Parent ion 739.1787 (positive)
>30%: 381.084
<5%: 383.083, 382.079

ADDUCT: [2M+Na]+
NEUTRAL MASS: 358.0941
FORMULA: C16H14F4N2O3
INSTRUMENT: Bruker timsTOF Pro 2
COLLISION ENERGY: 20/40/60 eV combined
